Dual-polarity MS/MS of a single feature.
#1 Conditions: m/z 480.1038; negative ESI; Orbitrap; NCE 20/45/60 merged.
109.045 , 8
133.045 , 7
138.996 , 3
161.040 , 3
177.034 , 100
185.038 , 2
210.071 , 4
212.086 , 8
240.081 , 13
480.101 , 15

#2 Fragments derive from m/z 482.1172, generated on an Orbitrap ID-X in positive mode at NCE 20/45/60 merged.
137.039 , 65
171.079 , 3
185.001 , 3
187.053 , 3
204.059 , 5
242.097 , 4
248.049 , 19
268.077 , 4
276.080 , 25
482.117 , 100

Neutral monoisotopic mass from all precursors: 481.1111 from 480.1038 as [M-H]-, 481.1099 from 482.1172 as [M+H]+.
- Which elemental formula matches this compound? C24H20FN3O5S
- Resolved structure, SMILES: CCOC(=O)c1sc(N2C(=O)C(=O)C(=C(O)c3ccc(C)c(F)c3)C2c2cccnc2)nc1C
